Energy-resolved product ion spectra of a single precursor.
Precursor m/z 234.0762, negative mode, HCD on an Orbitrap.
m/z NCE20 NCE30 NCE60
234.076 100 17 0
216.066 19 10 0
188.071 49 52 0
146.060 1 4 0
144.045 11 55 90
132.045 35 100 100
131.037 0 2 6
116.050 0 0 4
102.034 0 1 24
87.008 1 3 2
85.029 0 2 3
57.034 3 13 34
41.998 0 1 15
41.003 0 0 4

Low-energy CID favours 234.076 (C12H12NO4-), whereas high-energy CID favours 132.045 (C8H6NO-).
- Which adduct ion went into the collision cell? [M-H]-
- MS2 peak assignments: 216.066 C12H10NO3-; 188.071 C11H10NO2-; 144.045 C9H6NO-; 132.045 C8H6NO-; 102.034 C7H4N-; 57.034 C3H5O-; 41.998 CNO-
- Predicted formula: C12H13NO4
- Proposed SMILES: c1ccc2c(c1)CN(CC(C)(O)C(=O)O)C2=O
